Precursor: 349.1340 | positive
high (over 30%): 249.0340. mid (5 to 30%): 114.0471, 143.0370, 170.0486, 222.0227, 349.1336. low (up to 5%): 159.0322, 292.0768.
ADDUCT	[M+H]+
FORMULA	C16H20N4O3S
RDBE	9
NAME	1-[1-(2-methanesulfonylphenyl)-1H-pyrazole-4-carbonyl]-3-methylpiperazine
SMILES	CC1CN(C(=O)c2cnn(-c3ccccc3S(C)(=O)=O)c2)CCN1
INSTRUMENT	Bruker timsTOF Pro 2
COLLISION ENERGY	20/40/60 eV combined
CCS	180.9
